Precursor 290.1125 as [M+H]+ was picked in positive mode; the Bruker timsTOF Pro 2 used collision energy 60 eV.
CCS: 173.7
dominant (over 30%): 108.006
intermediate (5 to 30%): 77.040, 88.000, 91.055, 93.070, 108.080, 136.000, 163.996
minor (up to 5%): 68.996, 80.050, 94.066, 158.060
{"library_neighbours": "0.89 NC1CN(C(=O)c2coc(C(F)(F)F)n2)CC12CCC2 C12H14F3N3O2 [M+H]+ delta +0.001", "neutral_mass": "289.1038", "formula": "C12H14F3N3O2", "rdbe": "6", "smiles": "C1CCC12C(N)CC2NC(=O)c1coc(C(F)(F)F)n1"}
